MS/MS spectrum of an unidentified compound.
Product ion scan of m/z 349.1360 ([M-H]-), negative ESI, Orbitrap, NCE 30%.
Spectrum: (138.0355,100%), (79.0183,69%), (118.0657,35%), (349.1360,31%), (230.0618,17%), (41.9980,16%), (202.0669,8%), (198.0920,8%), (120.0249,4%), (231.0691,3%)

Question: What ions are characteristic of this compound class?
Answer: 41.9980 = cyanate
Question: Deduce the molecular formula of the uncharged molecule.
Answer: C21H19FN2O2
Question: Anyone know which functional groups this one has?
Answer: amide; aniline nitrogen; benzene ring; furan; aryl fluoride
Question: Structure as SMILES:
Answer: O=C(NCC(c1ccco1)N1CCc2ccccc21)c1cccc(F)c1
